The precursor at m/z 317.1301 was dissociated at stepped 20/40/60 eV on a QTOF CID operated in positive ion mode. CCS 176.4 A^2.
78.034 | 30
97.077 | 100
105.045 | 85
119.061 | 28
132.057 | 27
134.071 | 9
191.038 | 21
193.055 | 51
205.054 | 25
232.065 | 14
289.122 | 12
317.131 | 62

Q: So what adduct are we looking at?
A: [M+H]+
Q: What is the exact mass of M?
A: 316.1219
Q: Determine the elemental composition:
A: C13H16N8S
Q: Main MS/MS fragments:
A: 205.054 C9H9N4S+, 193.055 C8H9N4S+, 191.038 C8H7N4S+, 78.034 C5H4N+
Q: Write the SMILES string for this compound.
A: CCCn1nnnc1CSc1nnc(-c2cccnc2)n1C
